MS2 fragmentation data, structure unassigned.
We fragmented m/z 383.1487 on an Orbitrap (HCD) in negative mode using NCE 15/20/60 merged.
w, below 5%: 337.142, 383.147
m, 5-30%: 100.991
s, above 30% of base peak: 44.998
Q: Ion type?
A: [M+HCOO]-
Q: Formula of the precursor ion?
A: C17H24ClN4O4-
Q: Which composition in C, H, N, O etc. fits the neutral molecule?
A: C16H23ClN4O2
Q: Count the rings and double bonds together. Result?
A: 7
Q: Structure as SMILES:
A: O=C(NC1CCOCC1)N1C2CCC1CC(n1cc(Cl)cn1)C2
